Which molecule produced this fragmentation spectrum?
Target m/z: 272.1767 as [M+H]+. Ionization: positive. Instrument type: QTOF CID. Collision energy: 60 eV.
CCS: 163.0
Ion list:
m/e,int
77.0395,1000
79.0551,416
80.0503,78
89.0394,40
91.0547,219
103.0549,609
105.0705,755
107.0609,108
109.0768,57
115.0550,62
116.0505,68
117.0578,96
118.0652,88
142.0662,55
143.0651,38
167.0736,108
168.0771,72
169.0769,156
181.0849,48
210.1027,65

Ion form [M+H]+; neutral M computed as 272.1767 - 1.0073 = 271.1694.
Elemental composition C16H21N3O (+3.5 ppm, RDBE 8), picked from 9 formulas within 10 ppm.
Annotated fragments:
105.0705 C8H9+, loss of C8H13N3O
103.0549 C8H7+, loss of C8H15N3O
91.0547 C7H7+, loss of C9H15N3O; benzyl/tropylium
79.0551 C6H7+, loss of C10H15N3O
77.0395 C6H5+, loss of C10H17N3O; phenyl
Possible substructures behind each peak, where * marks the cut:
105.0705 *Cc1ccccc1C*
103.0549 *Cc1ccccc1C*
79.0551 *c1ccccc1*
77.0395 *c1ccccc1*
Answer: C16H21N3O, CCOCc1ccccc1CNc1cc(C)c(C)nn1
